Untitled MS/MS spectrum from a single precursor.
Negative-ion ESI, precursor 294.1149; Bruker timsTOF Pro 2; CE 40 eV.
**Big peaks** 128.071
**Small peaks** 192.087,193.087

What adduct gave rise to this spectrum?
[M-H]-
Annotate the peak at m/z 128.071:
C6H10NO2-
What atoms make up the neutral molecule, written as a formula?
C15H18FNO4
Inferred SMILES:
C1CCCN(C(=O)Cc2ccc(OC)c(F)c2)C1C(=O)O
